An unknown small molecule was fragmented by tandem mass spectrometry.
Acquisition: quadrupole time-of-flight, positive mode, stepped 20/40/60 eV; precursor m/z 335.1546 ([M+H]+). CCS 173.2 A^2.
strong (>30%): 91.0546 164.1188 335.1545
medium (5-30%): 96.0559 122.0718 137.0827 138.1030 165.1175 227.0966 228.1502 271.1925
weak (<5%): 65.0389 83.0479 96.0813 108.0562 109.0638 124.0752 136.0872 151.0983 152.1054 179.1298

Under [M+H]+, neutral M equals 335.1546 - 1.0073 = 334.1473 Da.
Mass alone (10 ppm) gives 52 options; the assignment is C16H22N4O2S, error +2.9 ppm, RDBE 8.
My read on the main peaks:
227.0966 C9H15N4OS+, loss of C7H8O
179.1298 C9H15N4+, loss of C7H8O2S
164.1188 C9H14N3+, loss of C7H9NO2S
138.1030 C7H12N3+, loss of C9H11NO2S
137.0827 C6H9N4+, loss of C10H14O2S
122.0718 C6H8N3+, loss of C10H15NO2S
108.0562 C5H6N3+, loss of C11H17NO2S
96.0559 C4H6N3+, loss of C12H17NO2S
91.0546 C7H7+, loss of C9H16N4O2S; benzyl/tropylium
Output: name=1-phenyl-N-(1-{5H,6H,7H,8H,9H-[1,2,4]triazolo[4,3-a]azepin-3-yl}ethyl)methanesulfonamide; formula=C16H22N4O2S; smiles=CC(NS(=O)(=O)Cc1ccccc1)c1nnc2n1CCCCC2
